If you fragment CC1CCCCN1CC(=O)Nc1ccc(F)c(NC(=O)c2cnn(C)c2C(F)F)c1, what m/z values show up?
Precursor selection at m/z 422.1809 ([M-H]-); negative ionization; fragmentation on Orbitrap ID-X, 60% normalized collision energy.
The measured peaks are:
1) 269.0467 100
2) 249.0405 94
3) 274.1349 76
4) 135.0356 58
5) 242.0599 54
6) 151.0304 50
7) 223.0614 48
8) 200.0254 45
9) 243.0675 44
10) 263.0736 41
11) 222.0536 40
12) 272.1393 23
